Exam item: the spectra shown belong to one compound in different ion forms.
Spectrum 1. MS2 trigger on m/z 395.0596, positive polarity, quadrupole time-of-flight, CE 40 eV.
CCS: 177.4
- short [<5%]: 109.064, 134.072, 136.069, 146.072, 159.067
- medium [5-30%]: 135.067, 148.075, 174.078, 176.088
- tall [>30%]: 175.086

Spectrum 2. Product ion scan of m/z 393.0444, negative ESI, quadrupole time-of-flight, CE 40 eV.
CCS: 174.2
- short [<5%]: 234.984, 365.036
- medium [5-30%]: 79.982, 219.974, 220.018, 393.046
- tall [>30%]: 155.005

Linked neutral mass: 394.0523 from 395.0596 as [M+H]+; 394.0517 from 393.0444 as [M-H]-
formula	C14H14N6O4S2
fragments	from the [M-H]- precursor, 234.984 C6H7N2O4S2-; 219.974 C6H6NO4S2-; 79.982 H2NO2S-
smiles	Cc1ccc(-n2nccc2NS(=O)(=O)c2cccc(S(N)(=O)=O)c2)nn1
